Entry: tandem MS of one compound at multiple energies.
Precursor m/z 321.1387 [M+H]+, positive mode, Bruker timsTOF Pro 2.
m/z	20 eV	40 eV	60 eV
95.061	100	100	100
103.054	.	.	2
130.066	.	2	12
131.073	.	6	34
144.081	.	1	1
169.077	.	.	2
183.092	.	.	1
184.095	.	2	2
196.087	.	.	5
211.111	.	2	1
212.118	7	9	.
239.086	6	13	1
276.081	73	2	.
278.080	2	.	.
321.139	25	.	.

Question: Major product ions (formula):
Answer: 276.081 C13H14N3O2S+, 239.086 C11H15N2O2S+, 131.073 C9H9N+, 130.066 C9H8N+, 95.061 C5H7N2+
Question: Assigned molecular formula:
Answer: C15H20N4O2S
Question: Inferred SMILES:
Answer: CN(C)S(=O)(=O)c1ccc2c(c1)N(Cc1nccn1C)CC2
Question: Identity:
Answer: N,N-dimethyl-1-[(1-methyl-1H-imidazol-2-yl)methyl]-2,3-dihydro-1H-indole-6-sulfonamide
